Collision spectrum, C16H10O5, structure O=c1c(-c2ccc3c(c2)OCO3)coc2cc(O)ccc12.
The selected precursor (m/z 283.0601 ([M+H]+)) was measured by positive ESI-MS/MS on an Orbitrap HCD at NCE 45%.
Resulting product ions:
#1 141.0699 , 7
#2 169.0649 , 11
#3 181.0652 , 3
#4 183.0442 , 10
#5 197.0599 , 15
#6 225.0548 , 100 [C14H9O3+]
#7 227.0704 , 7 [C14H11O3+]
#8 253.0497 , 81 [C15H9O4+]
#9 283.0604 , 46 [C16H11O5+]
